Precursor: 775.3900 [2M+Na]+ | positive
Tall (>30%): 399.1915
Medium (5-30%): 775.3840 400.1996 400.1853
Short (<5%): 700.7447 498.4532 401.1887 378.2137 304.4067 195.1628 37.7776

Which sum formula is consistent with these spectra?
C21H24N6O
Compound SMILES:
O=C(NCc1nnc2n1CCCCC2)c1cc(C2CC2)nn1-c1ccccc1
Instrument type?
Bruker timsTOF Pro 2
Collision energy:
20 eV
Collision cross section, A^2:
275.9
